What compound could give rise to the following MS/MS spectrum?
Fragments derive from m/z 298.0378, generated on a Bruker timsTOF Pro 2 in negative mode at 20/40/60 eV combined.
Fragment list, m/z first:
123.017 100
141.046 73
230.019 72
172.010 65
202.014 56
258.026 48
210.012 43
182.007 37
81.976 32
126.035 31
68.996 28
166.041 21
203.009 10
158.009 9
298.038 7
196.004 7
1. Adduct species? [M-H]-
2. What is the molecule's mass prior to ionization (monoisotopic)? 299.0453
3. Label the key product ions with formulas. 258.026 C11H5FN5S-, 68.996 CF3-
4. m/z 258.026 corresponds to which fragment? C11H5FN5S-
5. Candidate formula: C11H8F3N5S
6. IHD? 9
7. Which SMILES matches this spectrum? N#Cc1ccc(CSc2nnnn2CC(F)(F)F)cc1
